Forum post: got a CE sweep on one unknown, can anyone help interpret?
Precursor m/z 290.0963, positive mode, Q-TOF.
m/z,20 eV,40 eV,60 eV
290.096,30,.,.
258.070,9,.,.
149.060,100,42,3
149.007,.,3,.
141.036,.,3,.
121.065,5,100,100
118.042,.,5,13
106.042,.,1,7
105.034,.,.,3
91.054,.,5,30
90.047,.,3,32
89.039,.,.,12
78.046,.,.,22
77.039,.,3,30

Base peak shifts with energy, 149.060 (C9H9O2+) first, then 121.065 (C8H9O+) at the top of the ramp.
Q: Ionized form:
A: [M+H]+
Q: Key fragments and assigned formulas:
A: 149.060 C9H9O2+, 121.065 C8H9O+, 91.054 C7H7+, 90.047 C7H6+, 89.039 C7H5+, 78.046 C6H6+, 77.039 C6H5+
Q: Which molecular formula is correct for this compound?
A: C14H15N3O2S
Q: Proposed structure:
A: COC(=O)c1ccc(CSc2nnc(C3CC3)[nH]2)cc1
